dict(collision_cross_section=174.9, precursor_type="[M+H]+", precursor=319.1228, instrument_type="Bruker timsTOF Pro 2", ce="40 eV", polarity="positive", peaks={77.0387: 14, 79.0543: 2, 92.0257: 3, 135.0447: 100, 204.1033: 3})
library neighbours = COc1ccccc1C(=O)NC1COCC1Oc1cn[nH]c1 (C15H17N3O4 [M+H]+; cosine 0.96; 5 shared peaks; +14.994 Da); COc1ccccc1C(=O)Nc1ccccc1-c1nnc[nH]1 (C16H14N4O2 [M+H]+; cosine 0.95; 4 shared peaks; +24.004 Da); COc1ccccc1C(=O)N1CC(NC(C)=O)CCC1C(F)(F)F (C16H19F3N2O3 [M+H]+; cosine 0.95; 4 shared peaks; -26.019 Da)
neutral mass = 318.1150
formula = C15H18N4O2S
precursor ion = C15H19N4O2S+
name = 1-(2-methoxybenzoyl)-4-(3-methyl-1,2,4-thiadiazol-5-yl)piperazine
smiles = COc1ccccc1C(=O)N1CCN(c2nc(C)ns2)CC1
